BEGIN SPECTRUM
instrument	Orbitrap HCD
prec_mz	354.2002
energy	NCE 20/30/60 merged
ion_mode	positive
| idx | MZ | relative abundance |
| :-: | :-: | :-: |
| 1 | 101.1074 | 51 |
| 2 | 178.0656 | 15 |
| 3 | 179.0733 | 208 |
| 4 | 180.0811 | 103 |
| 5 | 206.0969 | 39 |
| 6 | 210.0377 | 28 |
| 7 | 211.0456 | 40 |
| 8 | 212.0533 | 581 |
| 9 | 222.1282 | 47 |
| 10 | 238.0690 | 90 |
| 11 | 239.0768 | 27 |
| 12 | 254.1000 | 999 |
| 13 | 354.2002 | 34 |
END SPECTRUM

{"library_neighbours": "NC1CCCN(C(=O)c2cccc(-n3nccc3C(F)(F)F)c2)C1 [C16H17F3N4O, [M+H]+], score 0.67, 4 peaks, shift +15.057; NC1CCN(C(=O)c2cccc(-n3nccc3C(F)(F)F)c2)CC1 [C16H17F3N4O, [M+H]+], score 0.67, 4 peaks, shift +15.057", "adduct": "[M+H]+", "formula": "C21H27N3S", "smiles": "CC(C)c1ccc2c(c1)C(N1CCN(C)CC1)Cc1cccnc1S2", "name": "8-isopropyl-6-(4-methyl-1-piperazinyl)-5,6-dihydro[1]benzothiepino[2,3-b]pyridine"}
